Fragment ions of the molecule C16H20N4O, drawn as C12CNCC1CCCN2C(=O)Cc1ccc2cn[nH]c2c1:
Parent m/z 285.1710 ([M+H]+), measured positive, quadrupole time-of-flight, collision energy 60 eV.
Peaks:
77.0388; 22 C6H5+
98.0969; 5 C6H12N+
102.0468; 4
103.0546; 10
104.0498; 10 C7H6N+
110.0969; 11 C7H12N+
127.1234; 4 C7H15N2+
131.0609; 100 C8H7N2+
Collision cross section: 170.1
